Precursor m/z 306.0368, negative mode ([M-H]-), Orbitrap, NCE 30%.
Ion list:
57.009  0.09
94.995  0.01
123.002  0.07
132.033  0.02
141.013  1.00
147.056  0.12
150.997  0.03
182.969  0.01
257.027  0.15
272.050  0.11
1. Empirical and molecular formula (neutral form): C13H13N3O2S2
2. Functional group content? amide; methoxy; aniline nitrogen; benzene ring; thiophene
3. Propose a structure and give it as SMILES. COc1ccc(NC(=S)NNC(=O)c2cccs2)cc1
